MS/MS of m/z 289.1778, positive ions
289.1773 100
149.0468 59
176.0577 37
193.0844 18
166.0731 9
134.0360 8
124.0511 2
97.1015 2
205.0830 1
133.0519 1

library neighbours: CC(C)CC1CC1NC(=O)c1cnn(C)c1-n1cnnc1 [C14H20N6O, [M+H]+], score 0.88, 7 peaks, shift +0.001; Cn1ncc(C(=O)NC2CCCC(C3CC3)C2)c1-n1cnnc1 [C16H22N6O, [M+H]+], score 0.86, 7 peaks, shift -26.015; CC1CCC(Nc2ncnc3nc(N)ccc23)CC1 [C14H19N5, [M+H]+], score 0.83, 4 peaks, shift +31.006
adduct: [M+H]+
candidate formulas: C16H23F3O (+1.5 ppm), C14H20N6O (+2.3 ppm), C13H24N2O5 (+6.9 ppm), C18H24O3 (-7.0 ppm), C11H24N6OS (-9.4 ppm); 15 CHNOPSFCl formulas within 10 ppm
formula: C14H20N6O
smiles: CC(C)C1(CNC(=O)c2cnn(C)c2-n2cnnc2)CC1
instrument: Bruker timsTOF Pro 2
collision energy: stepped 20/40/60 eV
ccs: 176.2
